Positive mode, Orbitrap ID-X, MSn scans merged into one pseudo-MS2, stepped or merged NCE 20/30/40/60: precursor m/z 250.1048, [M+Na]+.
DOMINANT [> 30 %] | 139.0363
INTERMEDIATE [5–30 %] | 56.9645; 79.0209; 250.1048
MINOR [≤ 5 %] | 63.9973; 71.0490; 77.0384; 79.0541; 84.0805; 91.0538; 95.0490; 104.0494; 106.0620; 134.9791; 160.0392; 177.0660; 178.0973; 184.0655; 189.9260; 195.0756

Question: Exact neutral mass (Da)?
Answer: 227.1158
Question: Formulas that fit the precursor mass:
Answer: C9H19F2NOS (+0.2 ppm), C11H17NO4 (-0.8 ppm), C6H18ClN5O2 (+3.0 ppm)
Question: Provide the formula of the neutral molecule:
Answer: C11H17NO4
Question: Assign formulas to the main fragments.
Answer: 160.0392 C9H6NO2+; 84.0805 C5H10N+
Question: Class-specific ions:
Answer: 84.0805 = tetrahydropyridinium (piperidine type)
Question: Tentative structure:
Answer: O=C(O)C1CCCCN1C(=O)C1CCCO1
